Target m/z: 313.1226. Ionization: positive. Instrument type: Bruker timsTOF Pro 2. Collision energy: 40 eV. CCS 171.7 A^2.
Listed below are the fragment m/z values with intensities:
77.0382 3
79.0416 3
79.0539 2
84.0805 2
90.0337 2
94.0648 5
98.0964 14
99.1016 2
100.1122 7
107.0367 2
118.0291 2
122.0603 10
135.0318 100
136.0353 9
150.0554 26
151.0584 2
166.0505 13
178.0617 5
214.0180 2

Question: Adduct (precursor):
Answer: [M+H]+
Question: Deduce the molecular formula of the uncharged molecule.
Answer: C14H20N2O4S
Question: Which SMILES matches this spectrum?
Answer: COC(=O)Nc1ccc(S(=O)(=O)N2CCC(C)CC2)cc1
